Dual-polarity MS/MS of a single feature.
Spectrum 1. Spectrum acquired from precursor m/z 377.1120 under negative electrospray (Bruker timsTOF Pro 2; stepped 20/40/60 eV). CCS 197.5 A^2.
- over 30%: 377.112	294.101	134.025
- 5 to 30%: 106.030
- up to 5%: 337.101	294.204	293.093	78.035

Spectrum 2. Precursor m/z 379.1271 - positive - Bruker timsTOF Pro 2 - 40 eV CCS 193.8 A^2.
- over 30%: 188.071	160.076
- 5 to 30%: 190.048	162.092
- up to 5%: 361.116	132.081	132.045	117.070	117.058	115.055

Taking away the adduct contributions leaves 378.1193 from 377.1120 as [M-H]-; 378.1198 from 379.1271 as [M+H]+.
{"formula": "C19H17F3N2O3", "fragments": "from the [M+H]+ precursor, 361.116 C19H16F3N2O2+; 190.048 C8H7F3NO+; 162.092 C10H12NO+; 160.076 C10H10NO+; 117.070 C9H9+", "smiles": "O=C(Nc1ccc(OCC(F)(F)F)cc1)c1cccc(N2CCCC2=O)c1", "name": "3-(2-oxopyrrolidin-1-yl)-N-[4-(2,2,2-trifluoroethoxy)phenyl]benzamide"}
